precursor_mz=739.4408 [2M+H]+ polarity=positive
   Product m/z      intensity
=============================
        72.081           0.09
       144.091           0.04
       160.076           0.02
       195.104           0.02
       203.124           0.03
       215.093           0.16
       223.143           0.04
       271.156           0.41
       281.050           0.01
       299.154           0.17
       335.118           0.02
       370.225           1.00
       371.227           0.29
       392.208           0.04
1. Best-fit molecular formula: C20H27N5O2
2. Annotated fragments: 370.225 C20H28N5O2+, 271.156 C15H19N4O+, 215.093 C11H11N4O+
3. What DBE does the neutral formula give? 10
4. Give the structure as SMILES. CC(C)(C)n1cc(C(=O)NC(Cc2ccccc2)C(=O)N2CCCC2)nn1
5. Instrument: Bruker timsTOF Pro 2
6. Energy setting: 20/40/60 eV combined
7. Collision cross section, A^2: 256.2
